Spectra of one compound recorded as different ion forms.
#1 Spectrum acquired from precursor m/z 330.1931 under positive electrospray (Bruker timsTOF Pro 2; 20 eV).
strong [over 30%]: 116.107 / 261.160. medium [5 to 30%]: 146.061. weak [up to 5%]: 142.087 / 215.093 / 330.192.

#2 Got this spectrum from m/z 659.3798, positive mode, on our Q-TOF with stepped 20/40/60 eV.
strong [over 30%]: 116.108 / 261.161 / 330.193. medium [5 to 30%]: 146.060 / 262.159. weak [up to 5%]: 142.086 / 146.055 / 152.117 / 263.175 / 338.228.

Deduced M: 329.1858 from 330.1931 as [M+H]+, 329.1863 from 659.3798 as [2M+H]+.
1. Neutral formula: C17H23N5O2
2. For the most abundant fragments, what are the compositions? from the [M+H]+ precursor, 261.160 C15H21N2O2+; 146.061 C9H8NO+; 116.107 C6H14NO+
3. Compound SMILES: CCC1CN(C(=O)NCc2ccc(Cn3cncn3)cc2)CCO1
